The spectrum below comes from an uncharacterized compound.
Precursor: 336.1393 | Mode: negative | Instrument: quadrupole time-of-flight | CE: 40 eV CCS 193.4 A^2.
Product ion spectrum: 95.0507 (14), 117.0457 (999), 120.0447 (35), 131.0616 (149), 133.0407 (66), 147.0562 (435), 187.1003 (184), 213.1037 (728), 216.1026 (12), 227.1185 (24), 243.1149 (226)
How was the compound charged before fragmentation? [M-H]-
Determine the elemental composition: C16H23N3O3S
Resolved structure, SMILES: CN(C)S(C)(=O)=NC(=O)c1ccc(NC(=O)C2CC2(C)C)cc1
